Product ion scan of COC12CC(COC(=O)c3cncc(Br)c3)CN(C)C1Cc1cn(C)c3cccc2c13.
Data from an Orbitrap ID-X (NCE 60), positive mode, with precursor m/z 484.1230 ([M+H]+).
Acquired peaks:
+++ [>30%]: 168.0810 [C12H10N+] / 182.0967 [C13H12N+] / 196.0997 [C13H12N2+] / 208.1124 [C15H14N+] / 211.1234 [C14H15N2+] / 220.1124 [C16H14N+] / 221.1079 [C15H13N2+] / 223.1237 [C15H15N2+] / 235.1237 [C16H15N2+] / 236.1314 [C16H16N2+] / 251.1548 [C17H19N2+]
++ [5-30%]: 205.0890 [C15H11N+]
